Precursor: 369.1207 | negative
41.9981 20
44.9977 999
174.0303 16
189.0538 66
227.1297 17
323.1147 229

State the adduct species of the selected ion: [M+HCOO]-. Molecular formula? C17H16N4O3. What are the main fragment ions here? 323.1147 C17H15N4O3-; 189.0538 C9H7N3O2-. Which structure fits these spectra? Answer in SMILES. Cn1cc(C(=O)NCc2ccc(C(N)=O)cc2)c(-c2ccoc2)n1. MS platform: Orbitrap ID-X. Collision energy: stepped or merged NCE 15/20/60.
